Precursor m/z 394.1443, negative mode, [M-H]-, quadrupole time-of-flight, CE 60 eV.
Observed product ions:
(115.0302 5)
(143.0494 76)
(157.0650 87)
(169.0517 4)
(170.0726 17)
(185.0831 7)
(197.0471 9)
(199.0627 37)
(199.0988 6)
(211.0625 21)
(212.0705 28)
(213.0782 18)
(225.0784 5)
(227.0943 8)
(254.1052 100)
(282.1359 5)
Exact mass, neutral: 395.1513. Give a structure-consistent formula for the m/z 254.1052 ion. C13H12N5O-. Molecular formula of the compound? C21H22ClN5O. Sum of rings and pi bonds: 13. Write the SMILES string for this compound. CC(c1ccccc1Cl)N1CCN(C(=O)c2ccc(-c3ncn[nH]3)cc2)CC1.
